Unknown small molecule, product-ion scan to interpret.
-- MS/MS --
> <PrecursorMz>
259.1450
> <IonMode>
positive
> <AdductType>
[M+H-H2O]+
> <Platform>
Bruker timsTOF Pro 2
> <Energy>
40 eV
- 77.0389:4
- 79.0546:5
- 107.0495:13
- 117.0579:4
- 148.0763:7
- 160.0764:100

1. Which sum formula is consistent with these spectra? C15H20N2O3
2. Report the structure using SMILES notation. c1cc(C(=O)NCC(=O)NC(C)(C)C)cc2c1COC2
